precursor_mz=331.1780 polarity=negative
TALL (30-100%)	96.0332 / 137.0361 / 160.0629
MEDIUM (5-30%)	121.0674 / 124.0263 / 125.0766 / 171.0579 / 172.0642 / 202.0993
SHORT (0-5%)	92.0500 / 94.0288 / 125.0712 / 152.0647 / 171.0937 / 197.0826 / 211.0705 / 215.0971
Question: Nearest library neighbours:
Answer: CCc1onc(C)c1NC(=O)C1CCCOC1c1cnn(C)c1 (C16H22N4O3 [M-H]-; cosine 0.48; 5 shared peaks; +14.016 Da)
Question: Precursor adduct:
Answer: [M-H]-
Question: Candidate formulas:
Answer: C17H24N4O3 (+1.3 ppm), C12H25ClN8O (+3.9 ppm), C11H25N8O2P (+4.4 ppm); 26 CHNOPSFCl formulas within 10 ppm
Question: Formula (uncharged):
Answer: C17H24N4O3
Question: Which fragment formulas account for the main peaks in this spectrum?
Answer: 160.0629 C9H8N2O-; 137.0361 C6H5N2O2-; 96.0332 C4H4N2O-
Question: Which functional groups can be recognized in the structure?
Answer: amide; pyrazole
Question: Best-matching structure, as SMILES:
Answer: O1CCC(C(=O)Nc2c(C)noc2CC)C1c1c(C)nn(C)c1C
Question: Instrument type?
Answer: Bruker timsTOF Pro 2
Question: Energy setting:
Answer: 60 eV
Question: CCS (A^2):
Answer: 181.8
